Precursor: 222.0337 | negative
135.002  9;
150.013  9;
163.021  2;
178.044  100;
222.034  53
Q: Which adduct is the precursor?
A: [M-H]-
Q: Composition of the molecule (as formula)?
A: C9H9N3O2S
Q: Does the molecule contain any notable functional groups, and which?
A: carboxylic acid, thiophene, pyrimidine
Q: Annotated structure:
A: CC(Nc1ncnc2sccc12)C(=O)O
Q: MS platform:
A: Orbitrap ID-X
Q: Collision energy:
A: 20% (normalized)
